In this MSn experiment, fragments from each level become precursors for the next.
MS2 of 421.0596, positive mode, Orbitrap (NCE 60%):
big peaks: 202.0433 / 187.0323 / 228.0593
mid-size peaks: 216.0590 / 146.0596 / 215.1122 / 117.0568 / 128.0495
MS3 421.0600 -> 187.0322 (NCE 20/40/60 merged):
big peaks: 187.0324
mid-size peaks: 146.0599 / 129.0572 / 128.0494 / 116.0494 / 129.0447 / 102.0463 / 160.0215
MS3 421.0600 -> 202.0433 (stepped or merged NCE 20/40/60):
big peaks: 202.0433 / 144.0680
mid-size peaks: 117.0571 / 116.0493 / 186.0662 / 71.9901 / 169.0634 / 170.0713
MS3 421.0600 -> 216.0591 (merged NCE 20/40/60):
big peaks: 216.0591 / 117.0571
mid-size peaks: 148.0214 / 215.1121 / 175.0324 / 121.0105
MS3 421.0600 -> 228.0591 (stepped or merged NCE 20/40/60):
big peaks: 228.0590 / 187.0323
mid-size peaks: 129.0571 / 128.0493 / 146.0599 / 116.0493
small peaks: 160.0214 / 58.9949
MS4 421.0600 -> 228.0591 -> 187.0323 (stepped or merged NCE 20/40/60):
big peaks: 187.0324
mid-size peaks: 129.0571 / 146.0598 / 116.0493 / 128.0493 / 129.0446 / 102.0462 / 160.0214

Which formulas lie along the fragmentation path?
C18H15F2N4O2S2+ -(C8H7F2NO2S)-> C10H8N3S+
C18H15F2N4O2S2+ -(C7H5F2NO2S)-> C11H10N3S+
C18H15F2N4O2S2+ -(C6H5F2NO2S)-> C12H10N3S+ -(C2H3N)-> C10H7N2S+
Note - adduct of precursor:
[M+H]+
Proposed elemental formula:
C18H14F2N4O2S2
Structure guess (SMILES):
Cc1nn2c(CNS(=O)(=O)c3cc(F)cc(F)c3)c(-c3ccccc3)nc2s1
Library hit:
3,5-DIFLUORO-N-({2-METHYL-6-PHENYLIMIDAZO[2,1-B][1,3,4]THIADIAZOL-5-YL}METHYL)BENZENE-1-SULFONAMIDE
